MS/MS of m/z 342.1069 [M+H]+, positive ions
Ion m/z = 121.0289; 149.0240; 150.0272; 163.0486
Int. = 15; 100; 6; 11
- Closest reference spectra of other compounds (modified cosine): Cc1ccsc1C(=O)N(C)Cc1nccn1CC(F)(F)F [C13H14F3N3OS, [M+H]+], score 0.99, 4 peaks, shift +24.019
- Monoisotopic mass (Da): 341.0987
- Which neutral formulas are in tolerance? C15H14F3N3O3 (+2.6 ppm), C9H15F3N7O2P (+5.7 ppm), C15H20ClN3O2S (+9.2 ppm); 81 CHNOPSFCl formulas within 10 ppm
- Which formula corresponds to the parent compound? C15H14F3N3O3
- RDB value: 9
- Which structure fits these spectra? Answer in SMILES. CN(Cc1nccn1CC(F)(F)F)C(=O)c1ccc2c(c1)OCO2
- Which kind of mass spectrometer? Bruker timsTOF Pro 2
- Collision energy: 40 eV
- Collision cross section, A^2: 173.8
